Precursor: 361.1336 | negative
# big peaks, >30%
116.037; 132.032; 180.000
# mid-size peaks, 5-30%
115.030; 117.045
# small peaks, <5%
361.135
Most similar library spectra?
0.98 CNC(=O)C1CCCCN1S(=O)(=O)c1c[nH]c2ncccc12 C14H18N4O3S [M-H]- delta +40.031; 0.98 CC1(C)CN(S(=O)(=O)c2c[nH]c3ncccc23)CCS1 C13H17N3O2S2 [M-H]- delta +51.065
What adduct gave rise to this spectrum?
[M-H]-
Formula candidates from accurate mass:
C17H22N4O3S (-1.1 ppm), C18H15FN8 (+1.4 ppm), C17H20ClFN6 (-3.7 ppm), C14H21ClF2N6O (-6.8 ppm), C13H28ClFN2O4S (-9.3 ppm); 97 CHNOPSFCl formulas within 10 ppm
What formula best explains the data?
C17H22N4O3S
Ion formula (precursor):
C17H21N4O3S-
Key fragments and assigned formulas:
180.000 C7H4N2O2S-; 117.045 C7H5N2-; 115.030 C7H3N2-
Identify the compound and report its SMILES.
CC(=O)N(CC1CCCN1S(=O)(=O)c1c[nH]c2ncccc12)C1CC1
Instrument:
Bruker timsTOF Pro 2
Which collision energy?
40 eV
CCS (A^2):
181.9
